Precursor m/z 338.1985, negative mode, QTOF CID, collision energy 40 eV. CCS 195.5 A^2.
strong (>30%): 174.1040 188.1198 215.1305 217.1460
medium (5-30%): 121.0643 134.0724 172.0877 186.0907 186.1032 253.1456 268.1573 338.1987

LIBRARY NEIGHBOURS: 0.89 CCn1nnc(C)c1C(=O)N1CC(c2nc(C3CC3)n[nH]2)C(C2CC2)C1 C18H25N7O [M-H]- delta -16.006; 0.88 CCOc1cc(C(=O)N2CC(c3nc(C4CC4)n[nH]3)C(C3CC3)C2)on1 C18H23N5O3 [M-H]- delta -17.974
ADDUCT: [M-H]-
FORMULA: C19H25N5O
SMILES: c1nc(C2CC2)oc1CN1CC(c2nc(C3CC3)n[nH]2)C(C2CC2)C1
